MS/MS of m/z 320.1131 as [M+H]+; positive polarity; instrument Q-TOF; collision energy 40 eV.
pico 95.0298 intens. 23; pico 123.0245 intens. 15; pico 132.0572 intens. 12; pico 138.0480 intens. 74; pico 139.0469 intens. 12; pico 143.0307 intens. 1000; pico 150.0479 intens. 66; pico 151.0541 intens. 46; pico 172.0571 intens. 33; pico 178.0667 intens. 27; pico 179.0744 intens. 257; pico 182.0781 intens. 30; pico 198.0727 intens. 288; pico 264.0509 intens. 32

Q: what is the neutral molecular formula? C14H19F2NO3S
Formula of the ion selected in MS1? C14H20F2NO3S+
Formula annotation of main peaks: 198.0727 C10H10F2NO+, 143.0307 C7H5F2O+, 138.0480 C8H7FO+
Q: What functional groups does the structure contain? sulfone, phenol, tertiary amine, benzene ring, aryl fluoride
Enter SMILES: CC1(C)CCN(Cc2c(F)ccc(O)c2F)CCS1(=O)=O
